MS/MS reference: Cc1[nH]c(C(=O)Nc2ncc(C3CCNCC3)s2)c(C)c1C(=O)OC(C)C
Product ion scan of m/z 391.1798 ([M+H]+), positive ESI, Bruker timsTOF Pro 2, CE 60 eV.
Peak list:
• 82.066/114 C5H8N+
• 96.081/158 C6H10N+
• 108.081/394 C7H10N+
• 120.045/171 C7H6NO+
• 142.069/91
• 148.040/145 C8H6NO2+
• 166.050/999 C8H8NO3+
• 184.091/195 C8H14N3S+
